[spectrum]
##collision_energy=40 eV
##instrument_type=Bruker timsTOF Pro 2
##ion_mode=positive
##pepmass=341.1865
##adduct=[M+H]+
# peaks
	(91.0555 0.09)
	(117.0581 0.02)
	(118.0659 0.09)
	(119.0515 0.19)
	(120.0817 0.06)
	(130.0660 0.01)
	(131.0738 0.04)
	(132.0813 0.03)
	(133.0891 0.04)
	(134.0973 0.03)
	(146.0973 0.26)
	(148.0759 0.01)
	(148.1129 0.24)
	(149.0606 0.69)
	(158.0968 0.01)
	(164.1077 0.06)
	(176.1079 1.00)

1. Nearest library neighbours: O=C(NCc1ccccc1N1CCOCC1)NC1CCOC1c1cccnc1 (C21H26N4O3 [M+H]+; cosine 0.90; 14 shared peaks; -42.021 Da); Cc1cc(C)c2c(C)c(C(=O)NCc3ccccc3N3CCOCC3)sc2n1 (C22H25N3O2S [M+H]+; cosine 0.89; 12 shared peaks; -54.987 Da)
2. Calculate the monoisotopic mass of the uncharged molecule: 340.1787
3. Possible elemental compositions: C14H30Cl2N4O (-1.3 ppm), C20H24N2O3 (+1.6 ppm), C10H22F6N6 (-5.3 ppm), C16H30ClFO4 (-7.2 ppm), C13H29FN4OS2 (+7.5 ppm); 42 CHNOPSFCl formulas within 10 ppm
4. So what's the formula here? C20H24N2O3
5. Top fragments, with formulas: 176.1079 C11H14NO+, 149.0606 C9H9O2+, 146.0973 C10H12N+
6. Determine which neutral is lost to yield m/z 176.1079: C9H11NO2
7. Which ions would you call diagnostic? 91.0555 = benzyl/tropylium
8. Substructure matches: amide, methoxy, aniline nitrogen, benzene ring, morpholine
9. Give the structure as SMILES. c1(COC)ccccc1C(=O)NCc1ccccc1N1CCOCC1
